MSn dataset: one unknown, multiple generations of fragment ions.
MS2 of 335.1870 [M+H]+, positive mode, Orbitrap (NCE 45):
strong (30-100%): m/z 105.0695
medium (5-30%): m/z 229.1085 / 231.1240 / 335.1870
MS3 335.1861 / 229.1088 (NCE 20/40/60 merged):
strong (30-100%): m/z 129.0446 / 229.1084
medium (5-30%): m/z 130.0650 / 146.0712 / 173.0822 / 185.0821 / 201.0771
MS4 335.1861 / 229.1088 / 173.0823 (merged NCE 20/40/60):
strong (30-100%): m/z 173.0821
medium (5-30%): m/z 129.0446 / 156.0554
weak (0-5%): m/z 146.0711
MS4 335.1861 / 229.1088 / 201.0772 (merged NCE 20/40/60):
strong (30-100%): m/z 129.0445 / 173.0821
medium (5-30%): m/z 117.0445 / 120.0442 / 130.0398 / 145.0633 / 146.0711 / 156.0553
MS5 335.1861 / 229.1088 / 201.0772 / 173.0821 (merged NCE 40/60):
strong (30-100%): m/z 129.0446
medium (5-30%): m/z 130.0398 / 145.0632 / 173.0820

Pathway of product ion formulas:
C20H23N4O+, minus C8H10 gives C12H13N4O+, minus C3H4O gives C9H9N4+
C20H23N4O+, minus C8H10 gives C12H13N4O+, minus C2H4 gives C10H9N4O+, minus CO gives C9H9N4+
What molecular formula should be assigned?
C20H22N4O
Tentative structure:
Cc1ccc(CNc2nnc(N3CCOCC3)c3ccccc23)cc1
Any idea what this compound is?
N-[(4-METHYLPHENYL)METHYL]-4-(MORPHOLIN-4-YL)PHTHALAZIN-1-AMINE
